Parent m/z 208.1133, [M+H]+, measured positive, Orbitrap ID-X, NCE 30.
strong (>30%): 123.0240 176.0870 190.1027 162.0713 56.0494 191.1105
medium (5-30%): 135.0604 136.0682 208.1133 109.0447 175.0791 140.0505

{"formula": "C12H14FNO", "smiles": "CCC(=NO)C(C)=Cc1ccc(F)cc1"}
